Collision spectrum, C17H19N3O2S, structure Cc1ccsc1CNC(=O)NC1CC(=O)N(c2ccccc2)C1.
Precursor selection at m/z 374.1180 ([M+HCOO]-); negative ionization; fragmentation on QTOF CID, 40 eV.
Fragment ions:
| m/z | rel. int. | ion |
|---|---|---|
| 126.038 | 24 | C6H8NS- |
| 128.049 | 2 |  |
| 133.077 | 3 | C8H9N2- |
| 158.061 | 100 | C10H8NO- |
| 159.058 | 22 |  |
| 169.044 | 26 | C7H9N2OS- |
CCS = 195.1
